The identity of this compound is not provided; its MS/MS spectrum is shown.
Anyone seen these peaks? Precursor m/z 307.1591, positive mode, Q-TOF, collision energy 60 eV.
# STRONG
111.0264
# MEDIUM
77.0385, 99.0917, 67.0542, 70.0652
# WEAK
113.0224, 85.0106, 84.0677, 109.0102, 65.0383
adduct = [M+H]+
neutral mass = 306.1514
precursor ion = C15H23N4OS+
fragments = 111.0264 C6H7S+, 99.0917 C5H11N2+, 67.0542 C5H7+
formula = C15H22N4OS
rdbe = 7
groups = tertiary amine; piperazine; thiophene
smiles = s1ccc(C(C)N2CCN(Cc3nnc(CC)o3)CC2)c1
name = 1-[(5-ethyl-1,3,4-oxadiazol-2-yl)methyl]-4-[1-(thiophen-3-yl)ethyl]piperazine
